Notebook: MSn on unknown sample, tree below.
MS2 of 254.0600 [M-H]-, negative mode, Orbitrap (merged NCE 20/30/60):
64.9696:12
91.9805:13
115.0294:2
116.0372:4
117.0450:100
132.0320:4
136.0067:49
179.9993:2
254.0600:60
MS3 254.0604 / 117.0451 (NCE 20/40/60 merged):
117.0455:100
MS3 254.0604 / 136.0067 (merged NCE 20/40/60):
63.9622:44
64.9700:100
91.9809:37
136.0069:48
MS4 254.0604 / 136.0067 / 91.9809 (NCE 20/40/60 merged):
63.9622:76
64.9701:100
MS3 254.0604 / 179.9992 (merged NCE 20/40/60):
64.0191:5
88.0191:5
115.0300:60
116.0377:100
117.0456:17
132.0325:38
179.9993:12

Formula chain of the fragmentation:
C10H12N3O3S-, minus C3H7NO3S gives C7H5N2-
C10H12N3O3S-, minus C7H6N2 gives C3H6NO3S-, minus C2H4O gives CH2NO2S-
C10H12N3O3S-, minus C3H8NO gives C7H4N2O2S-
1. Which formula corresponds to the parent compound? C10H13N3O3S
2. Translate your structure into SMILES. N(CC(C)O)S(=O)(=O)c1c[nH]c2ncccc12
